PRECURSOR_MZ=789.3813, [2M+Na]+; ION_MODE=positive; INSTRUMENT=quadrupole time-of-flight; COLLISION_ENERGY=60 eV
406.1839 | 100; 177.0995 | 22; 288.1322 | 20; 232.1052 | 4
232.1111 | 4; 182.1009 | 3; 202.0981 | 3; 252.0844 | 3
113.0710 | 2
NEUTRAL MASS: 383.1957
FORMULA: C20H25N5O3
FRAGMENTS: 202.0981 C11H12N3O+; 177.0995 C8H14N2NaO+
SMILES: CC(CNC(=O)N1CCCC1C(=O)NC1CC1)c1nc(-c2ccccc2)no1
